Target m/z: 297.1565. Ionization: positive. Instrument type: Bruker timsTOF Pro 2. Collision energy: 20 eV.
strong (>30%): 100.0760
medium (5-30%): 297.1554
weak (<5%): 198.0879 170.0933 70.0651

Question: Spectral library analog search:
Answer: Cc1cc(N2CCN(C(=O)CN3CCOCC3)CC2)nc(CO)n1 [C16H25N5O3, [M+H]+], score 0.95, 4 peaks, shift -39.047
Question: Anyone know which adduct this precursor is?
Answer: [M+H]+
Question: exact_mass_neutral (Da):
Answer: 296.1485
Question: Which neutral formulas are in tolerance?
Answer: C13H20N4O4 (+2.6 ppm), C11H22F2N4OS (+3.3 ppm), C12H24O8 (+7.1 ppm); 22 CHNOPSFCl formulas within 10 ppm
Question: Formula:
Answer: C13H20N4O4
Question: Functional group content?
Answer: amide; tertiary amine; morpholine
Question: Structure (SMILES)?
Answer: Cc1noc(COC2CN(C(=O)C3COCCN3C)C2)n1
Question: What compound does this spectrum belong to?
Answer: 4-methyl-3-{3-[(3-methyl-1,2,4-oxadiazol-5-yl)methoxy]azetidine-1-carbonyl}morpholine
